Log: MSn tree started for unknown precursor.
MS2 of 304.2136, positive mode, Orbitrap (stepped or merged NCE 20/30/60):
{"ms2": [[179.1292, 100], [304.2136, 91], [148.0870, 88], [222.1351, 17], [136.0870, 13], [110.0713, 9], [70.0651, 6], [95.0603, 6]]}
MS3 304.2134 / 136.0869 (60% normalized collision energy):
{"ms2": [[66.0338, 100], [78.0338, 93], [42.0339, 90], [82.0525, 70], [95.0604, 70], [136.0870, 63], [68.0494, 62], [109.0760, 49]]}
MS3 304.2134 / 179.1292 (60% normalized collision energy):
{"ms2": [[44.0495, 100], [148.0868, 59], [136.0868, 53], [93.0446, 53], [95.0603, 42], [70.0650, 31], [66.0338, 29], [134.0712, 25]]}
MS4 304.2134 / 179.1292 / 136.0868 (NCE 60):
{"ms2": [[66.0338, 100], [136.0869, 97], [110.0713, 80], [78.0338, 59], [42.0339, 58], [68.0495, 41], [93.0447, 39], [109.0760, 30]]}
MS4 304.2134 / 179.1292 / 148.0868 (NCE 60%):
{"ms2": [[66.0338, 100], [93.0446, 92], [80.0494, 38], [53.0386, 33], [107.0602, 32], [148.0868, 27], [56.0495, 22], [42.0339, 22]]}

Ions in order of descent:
C16H26N5O+, minus C9H16N2O gives C7H10N3+
C16H26N5O+, minus C7H11NO gives C9H15N4+, minus C2H5N gives C7H10N3+
C16H26N5O+, minus C7H11NO gives C9H15N4+, minus CH5N gives C8H10N3+
Precursor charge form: [M+H]+
What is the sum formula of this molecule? C16H25N5O
Exam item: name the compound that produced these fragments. 1-cyclohexyl-3-methyl-3-[1-(6-methylpyridazin-3-yl)azetidin-3-yl]urea
Connectivity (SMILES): C1C(N(C)C(=O)NC2CCCCC2)CN1c1ccc(C)nn1
